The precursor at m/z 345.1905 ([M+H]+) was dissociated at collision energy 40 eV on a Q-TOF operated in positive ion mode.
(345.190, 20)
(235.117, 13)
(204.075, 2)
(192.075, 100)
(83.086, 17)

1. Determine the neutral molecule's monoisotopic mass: 344.1824
2. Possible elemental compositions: C15H30F2O4S (-0.2 ppm), C16H23F3N4O (+2.4 ppm), C18H29FO3S (+3.1 ppm), C17H32Cl2F2 (-4.9 ppm), C16H29N2O4P (-9.5 ppm); 43 CHNOPSFCl formulas within 10 ppm
3. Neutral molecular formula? C16H23F3N4O
4. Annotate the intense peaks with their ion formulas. 235.117 C9H14F3N4+; 192.075 C7H9F3N3+; 83.086 C6H11+
5. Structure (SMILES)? CN(Cc1nnc2n1CC(C(F)(F)F)CC2)C(=O)C(C)(C)C1CC1
